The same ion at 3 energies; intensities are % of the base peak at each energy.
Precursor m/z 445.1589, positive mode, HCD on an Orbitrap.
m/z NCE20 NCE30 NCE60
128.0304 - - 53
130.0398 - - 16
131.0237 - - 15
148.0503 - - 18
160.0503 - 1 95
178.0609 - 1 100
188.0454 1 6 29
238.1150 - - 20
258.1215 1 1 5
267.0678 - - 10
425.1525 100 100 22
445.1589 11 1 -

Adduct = [M+H]+
Formula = C21H19F3N6O2
Smiles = O=C(Cn1cnc2ncccc2c1=O)N1CC2CN(c3ccc(C(F)(F)F)cn3)CC2C1
